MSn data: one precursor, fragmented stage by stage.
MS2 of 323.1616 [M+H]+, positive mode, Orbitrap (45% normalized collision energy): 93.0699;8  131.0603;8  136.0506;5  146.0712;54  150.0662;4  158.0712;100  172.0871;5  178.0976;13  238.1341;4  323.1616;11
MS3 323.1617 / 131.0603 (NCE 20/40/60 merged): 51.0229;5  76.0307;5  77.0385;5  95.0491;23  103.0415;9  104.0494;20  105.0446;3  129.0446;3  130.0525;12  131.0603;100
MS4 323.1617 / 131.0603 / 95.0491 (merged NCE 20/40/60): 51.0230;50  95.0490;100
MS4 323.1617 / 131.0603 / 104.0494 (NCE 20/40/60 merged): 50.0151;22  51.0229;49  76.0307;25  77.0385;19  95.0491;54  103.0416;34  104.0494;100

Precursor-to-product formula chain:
C17H19N6O+, minus C9H12N4O gives C8H7N2+, minus CHN gives C7H6N+
{"formula": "C17H18N6O", "smiles": "C1CC(C2CC2)C(c2n[nH]c(=O)[nH]2)N1c1ncnc2ccccc12"}
